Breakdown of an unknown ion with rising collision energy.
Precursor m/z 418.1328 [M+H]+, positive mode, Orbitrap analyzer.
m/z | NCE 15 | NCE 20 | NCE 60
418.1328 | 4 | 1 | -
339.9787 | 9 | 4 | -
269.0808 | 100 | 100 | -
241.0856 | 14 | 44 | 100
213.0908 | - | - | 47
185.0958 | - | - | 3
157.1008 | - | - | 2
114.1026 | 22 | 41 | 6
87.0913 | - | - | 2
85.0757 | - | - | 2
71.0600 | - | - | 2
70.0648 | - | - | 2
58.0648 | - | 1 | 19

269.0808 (C16H13O4+) dominates at low energy and 241.0856 (C15H13O3+) at high energy.
{"fragments": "269.0808 C16H13O4+, 241.0856 C15H13O3+, 213.0908 C14H13O2+, 58.0648 C3H8N+", "formula": "C21H23NO6S", "smiles": "Cc1coc2c1c(C)cc1oc(=O)c(CC(=O)NC3(C)CCS(=O)(=O)C3)c(C)c12"}
